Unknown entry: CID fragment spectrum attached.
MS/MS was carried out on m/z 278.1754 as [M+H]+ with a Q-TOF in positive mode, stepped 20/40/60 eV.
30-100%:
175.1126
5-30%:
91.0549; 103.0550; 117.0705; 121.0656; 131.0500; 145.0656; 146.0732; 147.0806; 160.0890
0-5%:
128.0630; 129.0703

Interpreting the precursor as [M+H]+ gives M = 278.1754 - 1.0073, i.e. 277.1681 Da.
Formula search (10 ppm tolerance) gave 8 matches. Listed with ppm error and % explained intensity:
C16H23NO3 +1.2 ppm, 100%
C11H24ClN5O +4.3 ppm, 65%
C10H24N5O2P +4.9 ppm, 71%
C9H20FN7O2 +6.8 ppm, 80%
C14H20FN5 -7.8 ppm, 20%
Formula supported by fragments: C16H23NO3, +1.2 ppm, RDBE 6.
Fragment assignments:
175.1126 C12H15O+, loss of C4H9NO2
160.0890 C11H12O+, loss of C5H12NO2
147.0806 C10H11O+, loss of C6H13NO2
146.0732 C10H10O+, loss of C6H14NO2
145.0656 C10H9O+, loss of C6H15NO2
131.0500 C9H7O+, loss of C7H17NO2
121.0656 C8H9O+, loss of C8H15NO2
103.0550 C8H7+, loss of C8H17NO3
91.0549 C7H7+, loss of C9H17NO3; benzyl/tropylium
Spectrum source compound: CCOCC(=O)NCC1CCCc2cc(OC)ccc21, C16H23NO3.
